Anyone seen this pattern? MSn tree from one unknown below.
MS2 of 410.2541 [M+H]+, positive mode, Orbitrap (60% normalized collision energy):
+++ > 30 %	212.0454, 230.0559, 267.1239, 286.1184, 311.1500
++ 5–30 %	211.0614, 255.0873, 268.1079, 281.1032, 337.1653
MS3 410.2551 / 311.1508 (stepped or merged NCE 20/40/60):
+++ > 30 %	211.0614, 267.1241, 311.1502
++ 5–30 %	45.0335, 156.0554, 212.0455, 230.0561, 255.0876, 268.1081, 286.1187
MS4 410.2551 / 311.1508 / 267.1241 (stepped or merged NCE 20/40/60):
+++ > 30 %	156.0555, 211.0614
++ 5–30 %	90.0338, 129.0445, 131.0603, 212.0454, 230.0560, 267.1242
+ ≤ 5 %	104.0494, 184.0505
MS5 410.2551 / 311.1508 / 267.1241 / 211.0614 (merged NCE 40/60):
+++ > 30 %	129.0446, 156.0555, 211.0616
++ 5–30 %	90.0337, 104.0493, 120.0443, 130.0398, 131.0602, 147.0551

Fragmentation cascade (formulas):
C23H32N5O2+, minus C6H13N gives C17H19N4O2+, minus C2H4O gives C15H15N4O+, minus C4H8 gives C11H7N4O+
1. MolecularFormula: C23H31N5O2
2. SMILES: CC(C)CN1CCN(C(=O)c2cc3c(=O)n(CC(C)C)c4ccccc4n3n2)CC1
3. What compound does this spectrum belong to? 5-(2-METHYLPROPYL)-2-[4-(2-METHYLPROPYL)PIPERAZINE-1-CARBONYL]-4H,5H-PYRAZOLO[1,5-A]QUINOXALIN-4-ONE
